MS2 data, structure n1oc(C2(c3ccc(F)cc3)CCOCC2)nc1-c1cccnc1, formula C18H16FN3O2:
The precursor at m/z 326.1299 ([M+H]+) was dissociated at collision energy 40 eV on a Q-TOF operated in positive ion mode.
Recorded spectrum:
dominant (over 30%): [326.1302 [C18H17FN3O2+],121.0405,105.0452 [C6H5N2+]]
intermediate (5 to 30%): [149.0768 [C10H10F+],109.0454 [C7H6F+]]
minor (up to 5%): [135.0608 [C9H8F+],123.0610 [C8H8F+],120.0562 [C6H6N3+]]
